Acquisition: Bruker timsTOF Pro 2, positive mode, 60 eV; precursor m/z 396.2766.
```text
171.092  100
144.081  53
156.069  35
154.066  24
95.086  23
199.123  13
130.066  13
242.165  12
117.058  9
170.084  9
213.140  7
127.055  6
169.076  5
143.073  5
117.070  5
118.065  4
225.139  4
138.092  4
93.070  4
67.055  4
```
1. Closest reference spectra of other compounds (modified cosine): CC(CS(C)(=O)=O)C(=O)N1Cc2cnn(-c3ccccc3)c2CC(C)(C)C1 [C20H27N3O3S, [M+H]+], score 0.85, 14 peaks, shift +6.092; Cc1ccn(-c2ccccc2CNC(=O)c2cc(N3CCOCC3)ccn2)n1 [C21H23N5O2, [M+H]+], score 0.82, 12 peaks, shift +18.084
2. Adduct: [M+H]+
3. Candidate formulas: C15H35ClFN9 (+1.3 ppm), C23H33N5O (+2.1 ppm), C20H37N5OS (-6.5 ppm); 24 CHNOPSFCl formulas within 10 ppm
4. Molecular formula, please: C23H33N5O
5. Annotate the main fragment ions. 242.165 C15H20N3+, 199.123 C13H15N2+, 171.092 C11H11N2+, 156.069 C10H8N2+, 154.066 C11H8N+, 130.066 C9H8N+, 117.058 C8H7N+, 95.086 C7H11+
6. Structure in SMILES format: CC1(C)Cc2c(cnn2-c2ccccc2)CN(C(=O)NCCC2CCC(N)C2)C1
